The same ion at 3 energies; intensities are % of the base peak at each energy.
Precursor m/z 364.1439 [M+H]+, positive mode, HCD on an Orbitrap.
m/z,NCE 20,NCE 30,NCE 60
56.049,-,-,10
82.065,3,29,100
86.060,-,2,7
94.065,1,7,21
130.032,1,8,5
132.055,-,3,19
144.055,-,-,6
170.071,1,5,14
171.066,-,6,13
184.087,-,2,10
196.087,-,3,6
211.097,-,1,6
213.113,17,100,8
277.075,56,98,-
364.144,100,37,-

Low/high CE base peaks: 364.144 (C16H22N5O3S+) / 82.065 (C5H8N+).
Question: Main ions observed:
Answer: 277.075 C12H13N4O2S+, 213.113 C12H13N4+, 170.071 C10H8N3+, 132.055 C7H6N3+, 94.065 C6H8N+, 82.065 C5H8N+
Question: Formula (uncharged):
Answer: C16H21N5O3S
Question: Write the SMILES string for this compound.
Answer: N#Cc1ccc(N2CC3CCN(S(=O)(=O)N4CCOCC4)C3C2)nc1
